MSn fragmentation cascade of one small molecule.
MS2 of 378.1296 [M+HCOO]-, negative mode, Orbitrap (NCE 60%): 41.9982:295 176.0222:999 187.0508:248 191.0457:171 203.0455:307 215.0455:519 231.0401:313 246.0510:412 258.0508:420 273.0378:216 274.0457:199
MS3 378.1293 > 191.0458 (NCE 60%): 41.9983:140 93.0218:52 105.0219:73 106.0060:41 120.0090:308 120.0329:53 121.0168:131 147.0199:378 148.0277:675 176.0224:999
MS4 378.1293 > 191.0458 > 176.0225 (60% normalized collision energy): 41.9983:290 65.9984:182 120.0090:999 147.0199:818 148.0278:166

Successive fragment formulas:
C17H20N3O7- -(C8H13NO4)-> C9H7N2O3- -(CH3)-> C8H4N2O3-
{"formula": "C16H19N3O5", "class": "Organoheterocyclic compounds > Diazines > Pyrimidines and pyrimidine derivatives", "smiles": "COC1=Cc2c(nc3n(c2=O)C(C)C(=O)NC3(O)C(C)C)OC=C1"}
